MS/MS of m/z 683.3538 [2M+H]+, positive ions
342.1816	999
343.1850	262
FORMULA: C19H23N3O3
FRAGMENTS: 342.1816 C19H24N3O3+
RDBE: 10
INSTRUMENT: Bruker timsTOF Pro 2
COLLISION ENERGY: 20 eV
CCS: 273.9
